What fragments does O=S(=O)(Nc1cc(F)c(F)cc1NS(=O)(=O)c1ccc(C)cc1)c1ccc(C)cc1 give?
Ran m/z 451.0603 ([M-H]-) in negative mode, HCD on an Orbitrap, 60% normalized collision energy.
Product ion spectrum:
strong (>30%): 63.9619 155.0164
medium (5-30%): 91.0547 231.0729
weak (<5%): 107.0496 232.0810
